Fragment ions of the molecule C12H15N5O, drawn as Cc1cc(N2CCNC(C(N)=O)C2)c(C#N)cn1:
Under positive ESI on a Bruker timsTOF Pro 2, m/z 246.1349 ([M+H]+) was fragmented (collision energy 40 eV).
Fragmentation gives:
intense [> 30 %] | 132.069 [C8H8N2+] 146.072 [C8H8N3+] 160.088 [C9H10N3+]
moderate [5–30 %] | 93.058 [C6H7N+] 118.053 [C7H6N2+] 119.061 [C7H7N2+] 133.074 134.072 [C7H8N3+] 144.056 [C8H6N3+] 147.080 158.071 [C9H8N3+] 172.087 [C10H10N3+] 186.067 [C10H8N3O+] 201.114 [C11H13N4+] 246.135 [C12H16N5O+]
faint [≤ 5 %] | 174.103 [C10H12N3+]
Collision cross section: 155.4
